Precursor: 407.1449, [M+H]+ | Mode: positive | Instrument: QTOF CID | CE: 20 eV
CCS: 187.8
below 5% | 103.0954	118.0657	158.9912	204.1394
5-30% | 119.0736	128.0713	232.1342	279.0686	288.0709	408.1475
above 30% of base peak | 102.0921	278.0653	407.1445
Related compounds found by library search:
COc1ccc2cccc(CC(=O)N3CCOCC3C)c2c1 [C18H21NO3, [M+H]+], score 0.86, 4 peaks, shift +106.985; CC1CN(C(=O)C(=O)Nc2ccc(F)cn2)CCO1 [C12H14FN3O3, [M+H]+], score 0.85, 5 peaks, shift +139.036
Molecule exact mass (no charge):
406.1363
Which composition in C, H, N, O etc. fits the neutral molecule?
C20H23FN2O4S
Determine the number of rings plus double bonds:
10
SMILES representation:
CC1CN(C(=O)C(Cc2ccccc2)NS(=O)(=O)c2ccccc2F)CCO1
